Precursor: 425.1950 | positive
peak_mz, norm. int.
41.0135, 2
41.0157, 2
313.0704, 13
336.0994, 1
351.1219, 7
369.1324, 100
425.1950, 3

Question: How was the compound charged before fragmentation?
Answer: [M+H]+
Question: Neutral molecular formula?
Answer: C25H28O6
Question: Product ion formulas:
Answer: 369.1324 C21H21O6+; 351.1219 C21H19O5+; 313.0704 C17H13O6+
Question: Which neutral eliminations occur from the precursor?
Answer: C4H8 (butene) to 369.1324
Question: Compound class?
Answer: Benzopyrans
Question: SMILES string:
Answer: COc1cc2oc3cc(O)c(CC=C(C)C)c(O)c3c(=O)c2c(CC=C(C)C)c1OC
Question: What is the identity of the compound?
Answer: Cowaxanthone B
Question: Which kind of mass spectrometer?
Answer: Orbitrap ID-X
Question: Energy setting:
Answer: 30% (normalized)
